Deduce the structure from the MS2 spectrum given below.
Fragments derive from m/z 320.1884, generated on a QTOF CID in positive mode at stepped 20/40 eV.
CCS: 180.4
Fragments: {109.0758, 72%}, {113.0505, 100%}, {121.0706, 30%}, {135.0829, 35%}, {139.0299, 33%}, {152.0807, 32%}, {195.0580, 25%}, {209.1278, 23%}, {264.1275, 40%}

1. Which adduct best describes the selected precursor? [M+H]+
2. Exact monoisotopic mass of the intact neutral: 319.1808
3. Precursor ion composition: C16H23FN5O+
4. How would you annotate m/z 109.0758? C6H9N2+
5. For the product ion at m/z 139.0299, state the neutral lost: C10H19N3
6. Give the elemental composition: C16H22FN5O
7. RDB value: 8
8. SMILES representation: Cc1nn(C(C)(C)C)cc1C(C)NC(=O)Nc1ccncc1F
